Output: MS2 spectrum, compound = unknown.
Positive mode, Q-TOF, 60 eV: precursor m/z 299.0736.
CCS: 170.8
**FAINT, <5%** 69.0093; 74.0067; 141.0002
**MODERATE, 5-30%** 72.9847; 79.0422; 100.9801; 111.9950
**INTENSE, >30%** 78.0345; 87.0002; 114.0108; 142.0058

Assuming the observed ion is [M+H]+, M is 299.0736 - 1.0073 = 298.0663 Da.
formula_candidates=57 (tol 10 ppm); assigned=C12H15ClN4OS; error=+2.7 ppm; rdbe=7
Fragment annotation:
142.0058 C6H5ClNO+, loss of C6H11N3S
114.0108 C5H5ClN+, loss of C7H11N3OS
111.9950 C5H3ClN+, loss of C7H13N3OS
79.0422 C5H5N+, loss of C7H11ClN3OS
78.0345 C5H4N+, loss of C7H12ClN3OS
For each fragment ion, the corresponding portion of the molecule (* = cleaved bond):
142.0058 *C(=O)c1cc(Cl)cn1C
114.0108 *c1cc(Cl)cn1C
111.9950 *c1cc(Cl)cn1C
79.0422 *c1cc(*)n(C)c1
Spectrum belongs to 4-chloro-1-methyl-N-[5-(2-methylpropyl)-1,3,4-thiadiazol-2-yl]-1H-pyrrole-2-carboxamide (C12H15ClN4OS); structure given as CC(C)Cc1nnc(NC(=O)c2cc(Cl)cn2C)s1.
Remember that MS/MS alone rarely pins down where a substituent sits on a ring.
